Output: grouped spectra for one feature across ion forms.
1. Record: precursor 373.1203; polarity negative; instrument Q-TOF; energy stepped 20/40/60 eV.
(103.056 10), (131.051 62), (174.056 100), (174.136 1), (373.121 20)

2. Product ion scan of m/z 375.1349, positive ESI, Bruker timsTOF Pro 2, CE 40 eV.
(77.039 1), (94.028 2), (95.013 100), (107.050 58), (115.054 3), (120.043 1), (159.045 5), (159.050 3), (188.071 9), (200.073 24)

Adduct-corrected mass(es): 374.1276 from 373.1203 as [M-H]-; 374.1276 from 375.1349 as [M+H]+.
Which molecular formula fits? C22H18N2O4. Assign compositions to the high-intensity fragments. from the [M-H]- precursor, 174.056 C10H8NO2-, 131.051 C9H7O-, 103.056 C8H7-. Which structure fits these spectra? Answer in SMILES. c1ccc2c(c1)C=C(C(=O)NCc1ccc(NC(=O)c3ccco3)cc1)CO2.
